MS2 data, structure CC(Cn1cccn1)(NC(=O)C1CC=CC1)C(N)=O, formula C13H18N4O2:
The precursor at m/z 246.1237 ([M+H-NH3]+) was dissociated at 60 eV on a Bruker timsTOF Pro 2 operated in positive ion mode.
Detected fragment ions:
dominant, 30-100%:
107.0606, 65.0404, 67.0543, 80.0499
intermediate, 5-30%:
122.0970
